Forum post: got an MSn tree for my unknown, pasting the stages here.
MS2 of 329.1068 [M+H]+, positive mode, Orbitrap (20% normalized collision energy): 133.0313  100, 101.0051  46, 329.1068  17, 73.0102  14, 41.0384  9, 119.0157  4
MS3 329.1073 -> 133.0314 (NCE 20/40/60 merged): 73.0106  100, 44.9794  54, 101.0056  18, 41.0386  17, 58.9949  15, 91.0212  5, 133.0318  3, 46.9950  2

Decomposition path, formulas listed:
C16H17N4O2S+ -(C11H8N4)-> C5H9O2S+
FORMULA: C16H16N4O2S
SMILES: n1nc2ccc(SC(C)CC(=O)OC)nn2c1-c1ccccc1
